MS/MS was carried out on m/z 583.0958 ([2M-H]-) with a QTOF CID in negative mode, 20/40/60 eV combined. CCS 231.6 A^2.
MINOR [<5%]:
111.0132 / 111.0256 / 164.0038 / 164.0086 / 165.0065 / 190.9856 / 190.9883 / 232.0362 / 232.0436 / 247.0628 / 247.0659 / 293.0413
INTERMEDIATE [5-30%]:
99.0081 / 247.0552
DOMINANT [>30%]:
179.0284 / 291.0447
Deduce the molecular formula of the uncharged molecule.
C13H12N2O4S
Output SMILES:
COc1ccc2nc(N3CC(C(=O)O)CC3=O)sc2c1
